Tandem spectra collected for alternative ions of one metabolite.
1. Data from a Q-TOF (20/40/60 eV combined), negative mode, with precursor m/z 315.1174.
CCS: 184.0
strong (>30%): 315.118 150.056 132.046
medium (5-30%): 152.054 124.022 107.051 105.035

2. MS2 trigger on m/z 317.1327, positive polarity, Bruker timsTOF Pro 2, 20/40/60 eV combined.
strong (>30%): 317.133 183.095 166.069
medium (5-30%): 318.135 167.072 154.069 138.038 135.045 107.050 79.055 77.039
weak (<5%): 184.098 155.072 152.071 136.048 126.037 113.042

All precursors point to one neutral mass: 316.1247 from 315.1174 as [M-H]-; 316.1254 from 317.1327 as [M+H]+.
- Chemical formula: C17H20N2O2S
- Identify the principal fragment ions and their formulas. from the [M+H]+ precursor, 183.095 C9H15N2S+, 166.069 C9H12NS+, 154.069 C8H12NS+, 138.038 C7H8NS+, 135.045 C8H7O2+
- Propose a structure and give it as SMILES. Cc1ccc(O)c(C(=O)NCCc2nc3c(s2)CCCC3)c1
- What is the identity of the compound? 2-hydroxy-5-methyl-N-[2-(4,5,6,7-tetrahydro-1,3-benzothiazol-2-yl)ethyl]benzamide
